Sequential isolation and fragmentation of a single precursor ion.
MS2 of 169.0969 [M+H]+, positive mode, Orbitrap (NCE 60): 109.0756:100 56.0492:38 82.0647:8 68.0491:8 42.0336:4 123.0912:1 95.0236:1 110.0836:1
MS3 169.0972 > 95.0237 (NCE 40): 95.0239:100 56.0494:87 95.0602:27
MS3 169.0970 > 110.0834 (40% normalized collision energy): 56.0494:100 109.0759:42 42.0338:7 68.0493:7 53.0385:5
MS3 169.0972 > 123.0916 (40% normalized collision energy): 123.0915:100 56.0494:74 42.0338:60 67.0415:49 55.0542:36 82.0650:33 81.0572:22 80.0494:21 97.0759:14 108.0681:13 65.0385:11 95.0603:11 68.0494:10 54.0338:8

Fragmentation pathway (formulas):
C8H13N2O2+ -(C2H3O2)-> C6H10N2+
C8H13N2O2+ -(CH2O2)-> C7H11N2+
Formula	C8H12N2O2
Smiles	C(=O)(O)CCc1cnn(C)c1C
Name	3-(1,5-dimethyl-1H-pyrazol-4-yl)propanoic acid
